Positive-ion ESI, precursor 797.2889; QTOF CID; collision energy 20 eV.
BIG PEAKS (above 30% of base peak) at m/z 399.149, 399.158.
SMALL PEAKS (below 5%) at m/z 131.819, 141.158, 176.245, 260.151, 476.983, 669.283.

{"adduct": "[2M+H]+", "formula": "C20H22N4O3S"}
